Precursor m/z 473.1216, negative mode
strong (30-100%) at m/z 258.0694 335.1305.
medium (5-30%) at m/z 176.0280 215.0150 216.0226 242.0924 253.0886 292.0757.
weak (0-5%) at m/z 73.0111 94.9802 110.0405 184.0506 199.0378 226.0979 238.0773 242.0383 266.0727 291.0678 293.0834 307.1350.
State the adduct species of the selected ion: [M+Cl]-
Monoisotopic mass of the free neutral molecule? 438.1526
Elemental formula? C23H23FN4O2S
Assigned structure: CCC(SC1=Nc2ccccc2C2=NC(C(C)C)C(=O)N12)C(=O)Nc1ccc(F)cc1
Instrument: Orbitrap ID-X
Collision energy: NCE 60
